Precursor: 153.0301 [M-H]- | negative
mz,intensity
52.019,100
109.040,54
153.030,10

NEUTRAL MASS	154.0378
CANDIDATE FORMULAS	C4H8F2N2S (-1.6 ppm), C6H6N2O3 (-3.0 ppm)
FORMULA	C6H6N2O3
FRAGMENTS	109.040 C5H5N2O-
GROUPS	carboxylic acid
SMILES	c1(C(=O)O)ccc(=O)n(C)n1
INSTRUMENT	Orbitrap ID-X
COLLISION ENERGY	NCE 15/20/60 merged
